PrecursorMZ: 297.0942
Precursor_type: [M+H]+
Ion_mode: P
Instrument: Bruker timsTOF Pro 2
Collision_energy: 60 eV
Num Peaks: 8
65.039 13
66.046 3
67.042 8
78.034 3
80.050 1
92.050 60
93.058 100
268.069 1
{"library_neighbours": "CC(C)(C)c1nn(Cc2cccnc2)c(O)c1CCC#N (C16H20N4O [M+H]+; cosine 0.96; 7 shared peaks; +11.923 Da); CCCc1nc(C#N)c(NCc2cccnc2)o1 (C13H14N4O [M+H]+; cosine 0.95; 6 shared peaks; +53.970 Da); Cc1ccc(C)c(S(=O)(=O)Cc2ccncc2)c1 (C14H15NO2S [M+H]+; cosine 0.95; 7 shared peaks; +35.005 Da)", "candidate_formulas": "C10H17F5O2S (-0.1 ppm), C16H10F2N4 (-1.4 ppm), C7H16ClF3N4O3 (+2.1 ppm); 46 CHNOPSFCl formulas within 10 ppm", "formula": "C16H10F2N4", "fragments": "92.050 C6H6N+", "groups": "nitrile, benzene ring, pyridine, aryl fluoride", "smiles": "N#Cc1cnc2c(F)cc(F)cc2c1NCc1cccnc1", "name": "6,8-difluoro-4-{[(pyridin-3-yl)methyl]amino}quinoline-3-carbonitrile"}
